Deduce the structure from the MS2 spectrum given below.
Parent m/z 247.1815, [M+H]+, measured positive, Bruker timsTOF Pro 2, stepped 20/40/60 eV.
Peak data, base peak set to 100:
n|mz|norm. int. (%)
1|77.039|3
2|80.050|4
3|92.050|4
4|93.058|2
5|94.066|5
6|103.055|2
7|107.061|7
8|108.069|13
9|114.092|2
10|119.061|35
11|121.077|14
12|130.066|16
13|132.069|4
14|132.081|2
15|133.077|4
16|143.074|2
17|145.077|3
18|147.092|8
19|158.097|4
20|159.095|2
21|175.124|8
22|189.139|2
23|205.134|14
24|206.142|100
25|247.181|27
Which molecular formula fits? C15H22N2O. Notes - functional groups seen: alcohol; aniline nitrogen; benzene ring; piperidine. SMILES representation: C=CCNc1ccccc1N1CCC(CO)CC1.
